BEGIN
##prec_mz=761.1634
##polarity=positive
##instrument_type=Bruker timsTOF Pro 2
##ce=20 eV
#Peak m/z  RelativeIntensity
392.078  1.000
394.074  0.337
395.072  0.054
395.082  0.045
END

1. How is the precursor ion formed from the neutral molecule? [2M+Na]+
2. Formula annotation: C19H16ClN3O3
3. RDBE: 13
